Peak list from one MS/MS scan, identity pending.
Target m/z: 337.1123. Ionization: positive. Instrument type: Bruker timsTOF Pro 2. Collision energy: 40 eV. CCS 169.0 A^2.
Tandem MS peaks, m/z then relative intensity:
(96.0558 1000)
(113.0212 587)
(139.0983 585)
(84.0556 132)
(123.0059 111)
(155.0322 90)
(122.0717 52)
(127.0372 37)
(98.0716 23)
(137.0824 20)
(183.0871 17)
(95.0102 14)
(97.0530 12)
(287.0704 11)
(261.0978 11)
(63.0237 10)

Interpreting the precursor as [M+H]+ gives M = 337.1123 - 1.0073, i.e. 336.1050 Da.
formula_candidates=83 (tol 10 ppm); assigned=C12H15F3N4O4; error=+1.4 ppm; rdbe=6
Diagnostic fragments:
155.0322 C5H6F3O2+, loss of C7H10N4O2
139.0983 C6H11N4+, loss of C6H5F3O4
127.0372 C4H6F3O+, loss of C8H10N4O3
123.0059 C4H2F3O+, loss of C8H14N4O3
122.0717 C6H8N3+, loss of C6H8F3NO4
113.0212 C3H4F3O+, loss of C9H12N4O3
96.0558 C4H6N3+, loss of C8H10F3NO4
84.0556 C3H6N3+, loss of C9H10F3NO4
Possible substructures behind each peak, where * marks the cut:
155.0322 *C(=O)CC(OC)C(F)(F)F
139.0983 *C1Cn2c(C)nnc2CN1*
127.0372 *CC(OC)C(F)(F)F
123.0059 *C(=O)CC(*)C(F)(F)F
The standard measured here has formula C12H15F3N4O4 and structure COC(CC(=O)N1Cc2nnc(C)n2CC1C(=O)O)C(F)(F)F.
